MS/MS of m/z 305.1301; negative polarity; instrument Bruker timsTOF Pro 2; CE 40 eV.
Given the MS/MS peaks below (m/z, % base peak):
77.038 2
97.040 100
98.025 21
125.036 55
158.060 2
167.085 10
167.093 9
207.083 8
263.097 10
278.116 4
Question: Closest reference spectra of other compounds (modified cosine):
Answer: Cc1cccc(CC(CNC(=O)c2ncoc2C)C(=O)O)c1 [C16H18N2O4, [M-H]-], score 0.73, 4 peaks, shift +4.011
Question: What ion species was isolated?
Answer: [M-H]-
Question: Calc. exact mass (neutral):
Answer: 306.1368
Question: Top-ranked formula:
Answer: C19H18N2O2
Question: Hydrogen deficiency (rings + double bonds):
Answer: 12
Question: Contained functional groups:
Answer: amide, benzene ring
Question: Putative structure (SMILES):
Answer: C(C(=O)Nc1cnoc1C)C(c1ccccc1)c1ccccc1
